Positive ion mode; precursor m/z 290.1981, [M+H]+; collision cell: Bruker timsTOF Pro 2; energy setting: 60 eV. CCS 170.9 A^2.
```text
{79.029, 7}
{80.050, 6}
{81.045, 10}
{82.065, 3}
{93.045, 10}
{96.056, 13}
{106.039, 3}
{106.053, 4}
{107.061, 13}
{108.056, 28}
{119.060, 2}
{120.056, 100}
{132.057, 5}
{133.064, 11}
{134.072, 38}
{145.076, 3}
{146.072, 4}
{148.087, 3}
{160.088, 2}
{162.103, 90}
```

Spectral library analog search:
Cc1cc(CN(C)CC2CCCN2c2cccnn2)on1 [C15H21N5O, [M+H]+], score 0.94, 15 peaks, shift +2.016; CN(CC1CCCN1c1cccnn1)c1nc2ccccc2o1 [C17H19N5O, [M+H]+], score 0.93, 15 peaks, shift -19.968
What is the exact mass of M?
289.1903
Formulas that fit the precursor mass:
C15H23N5O (+1.9 ppm), C15H31NS2 (+3.6 ppm), C13H28N3O2P (-3.8 ppm), C14H28ClN3O (-4.4 ppm), C14H27NO5 (+6.6 ppm); 8 CHNOPSFCl formulas within 10 ppm
Formula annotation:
C15H23N5O
Product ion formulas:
162.103 C9H12N3+; 134.072 C7H8N3+; 120.056 C6H6N3+
What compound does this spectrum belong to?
N-(cyclopropylmethyl)-2-({[1-(pyridazin-3-yl)pyrrolidin-2-yl]methyl}amino)acetamide
Structure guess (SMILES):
O=C(CNCC1CCCN1c1cccnn1)NCC1CC1
